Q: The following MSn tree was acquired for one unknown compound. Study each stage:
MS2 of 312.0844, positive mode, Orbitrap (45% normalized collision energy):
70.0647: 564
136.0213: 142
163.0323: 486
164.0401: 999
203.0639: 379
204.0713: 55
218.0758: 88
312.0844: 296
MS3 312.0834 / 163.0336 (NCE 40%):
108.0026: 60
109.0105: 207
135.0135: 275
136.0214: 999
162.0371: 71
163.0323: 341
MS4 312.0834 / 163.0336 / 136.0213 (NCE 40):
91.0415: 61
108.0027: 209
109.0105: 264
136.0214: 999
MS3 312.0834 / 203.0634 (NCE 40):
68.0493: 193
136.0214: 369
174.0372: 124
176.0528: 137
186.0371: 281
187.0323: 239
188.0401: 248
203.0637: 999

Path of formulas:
C13H18N3O2S2+, minus C5H11NO2S gives C8H7N2S+, minus CHN gives C7H6NS+
C13H18N3O2S2+, minus C2H7NO2S gives C11H11N2S+
Give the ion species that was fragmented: [M+H]+. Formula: C13H17N3O2S2. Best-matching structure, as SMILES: CN(C1CCN(c2nc3ccccc3s2)C1)S(C)(=O)=O. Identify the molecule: N-[1-(1,3-benzothiazol-2-yl)pyrrolidin-3-yl]-N-methylmethanesulfonamide.
